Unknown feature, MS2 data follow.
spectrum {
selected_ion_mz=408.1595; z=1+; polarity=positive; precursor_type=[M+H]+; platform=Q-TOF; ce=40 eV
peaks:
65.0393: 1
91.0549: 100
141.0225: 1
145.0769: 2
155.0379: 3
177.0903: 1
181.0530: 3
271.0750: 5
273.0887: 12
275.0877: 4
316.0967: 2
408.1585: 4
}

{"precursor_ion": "C22H23ClN5O+", "formula": "C22H22ClN5O", "rdbe": "14", "groups": "amide, aniline nitrogen, benzene ring, pyridine, piperazine, aryl chloride", "smiles": "c1nc(N2CCN(c3ccnc(C(=O)NCc4ccccc4)c3)CC2)ccc1Cl"}
